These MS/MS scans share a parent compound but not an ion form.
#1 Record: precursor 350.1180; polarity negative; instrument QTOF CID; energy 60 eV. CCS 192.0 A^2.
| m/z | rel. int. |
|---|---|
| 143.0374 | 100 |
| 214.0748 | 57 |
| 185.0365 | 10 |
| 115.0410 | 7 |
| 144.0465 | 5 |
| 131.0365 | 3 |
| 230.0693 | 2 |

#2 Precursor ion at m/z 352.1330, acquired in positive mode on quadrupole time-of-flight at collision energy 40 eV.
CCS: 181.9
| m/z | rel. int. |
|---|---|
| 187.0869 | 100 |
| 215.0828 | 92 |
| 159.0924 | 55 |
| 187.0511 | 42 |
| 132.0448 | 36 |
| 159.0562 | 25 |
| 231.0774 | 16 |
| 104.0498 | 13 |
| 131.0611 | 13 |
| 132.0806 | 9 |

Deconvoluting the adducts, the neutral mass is 351.1253 from 350.1180 as [M-H]-; 351.1257 from 352.1330 as [M+H]+.
Formula	C16H21N3O4S
Fragments	from the [M-H]- precursor, 214.0748 C12H10N2O2-; 185.0365 C10H5N2O2-; 144.0465 C9H6NO-
Smiles	N(CC)C(=O)c1cc(O)nc2ccc(S(=O)(=O)N(CC)CC)cc12
